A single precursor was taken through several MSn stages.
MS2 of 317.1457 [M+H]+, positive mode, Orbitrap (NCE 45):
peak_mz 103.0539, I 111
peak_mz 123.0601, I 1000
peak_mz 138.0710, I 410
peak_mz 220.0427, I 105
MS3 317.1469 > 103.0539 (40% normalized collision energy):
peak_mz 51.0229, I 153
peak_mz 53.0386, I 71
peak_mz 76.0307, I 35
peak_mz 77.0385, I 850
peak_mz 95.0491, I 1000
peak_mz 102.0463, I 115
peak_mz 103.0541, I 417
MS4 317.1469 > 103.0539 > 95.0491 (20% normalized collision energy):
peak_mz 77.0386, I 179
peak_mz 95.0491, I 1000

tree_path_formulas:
C18H19F2N2O+ -(C10H12F2N2O)-> C8H7+
formula: C18H18F2N2O
smiles: CC(C(=O)Nc1ccc2c(c1F)CCNC2)c1ccccc1F
